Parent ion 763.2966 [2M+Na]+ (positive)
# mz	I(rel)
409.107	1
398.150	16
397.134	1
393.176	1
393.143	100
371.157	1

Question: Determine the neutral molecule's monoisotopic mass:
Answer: 370.1529
Question: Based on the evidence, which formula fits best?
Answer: C20H22N2O5
Question: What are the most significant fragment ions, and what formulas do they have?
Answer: 393.143 C20H22N2NaO5+
Question: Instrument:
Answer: Bruker timsTOF Pro 2
Question: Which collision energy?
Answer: 40 eV
Question: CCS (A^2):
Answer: 271.3
